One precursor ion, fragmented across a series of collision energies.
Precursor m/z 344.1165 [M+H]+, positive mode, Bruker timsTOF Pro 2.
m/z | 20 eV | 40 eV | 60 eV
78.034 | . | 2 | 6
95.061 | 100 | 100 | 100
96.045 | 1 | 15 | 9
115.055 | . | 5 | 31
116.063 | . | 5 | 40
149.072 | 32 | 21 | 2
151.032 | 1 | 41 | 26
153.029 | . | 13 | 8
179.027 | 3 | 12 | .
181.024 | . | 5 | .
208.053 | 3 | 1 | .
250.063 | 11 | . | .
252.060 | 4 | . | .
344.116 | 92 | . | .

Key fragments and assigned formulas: 250.063 C13H13ClNO2+; 179.027 C10H8ClO+; 151.032 C9H8Cl+; 149.072 C8H9N2O+; 116.063 C9H8+; 115.055 C9H7+; 96.045 C5H6NO+; 95.061 C5H7N2+. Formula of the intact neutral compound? C18H18ClN3O2. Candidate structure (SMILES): O=C(CCNC(=O)C1(c2ccc(Cl)cc2)CC1)Nc1ccncc1.
